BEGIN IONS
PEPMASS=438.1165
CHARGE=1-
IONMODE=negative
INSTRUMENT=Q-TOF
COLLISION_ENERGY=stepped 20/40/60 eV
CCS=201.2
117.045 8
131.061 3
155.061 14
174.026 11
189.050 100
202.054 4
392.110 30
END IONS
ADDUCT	[M+HCOO]-
FORMULA	C18H23N3O3S2
SMILES	Cc1cc(-c2ncccc2NC(=O)NC2CCC(S(C)(=O)=O)CC2)cs1
